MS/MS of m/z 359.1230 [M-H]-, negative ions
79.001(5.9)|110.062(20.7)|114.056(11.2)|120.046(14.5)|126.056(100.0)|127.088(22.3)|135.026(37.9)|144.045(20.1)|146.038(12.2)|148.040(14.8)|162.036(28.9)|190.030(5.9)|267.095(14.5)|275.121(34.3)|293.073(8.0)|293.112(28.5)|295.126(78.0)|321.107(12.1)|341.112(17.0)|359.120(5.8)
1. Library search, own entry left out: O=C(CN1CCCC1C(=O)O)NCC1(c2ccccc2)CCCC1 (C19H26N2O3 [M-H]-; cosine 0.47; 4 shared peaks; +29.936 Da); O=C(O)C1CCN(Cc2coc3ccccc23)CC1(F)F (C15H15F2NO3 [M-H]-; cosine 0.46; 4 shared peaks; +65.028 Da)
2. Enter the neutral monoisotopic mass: 360.1297
3. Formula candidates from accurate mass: C16H19F3N2O4 (+1.6 ppm), C16H23Cl2FN4 (+5.3 ppm), C17H26FO3PS (-6.0 ppm), C11H17F5N6O2 (-8.4 ppm); 97 CHNOPSFCl formulas within 10 ppm
4. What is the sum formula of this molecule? C16H19F3N2O4
5. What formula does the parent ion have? C16H18F3N2O4-
6. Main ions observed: 295.126 C15H17F2N2O2-; 162.036 C9H5FNO-; 126.056 C6H8NO2-
7. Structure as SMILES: O=C(CN1CCCC1C(=O)O)NCc1cccc(OCC(F)(F)F)c1
8. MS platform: Bruker timsTOF Pro 2
9. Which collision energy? 40 eV
10. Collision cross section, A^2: 178.1
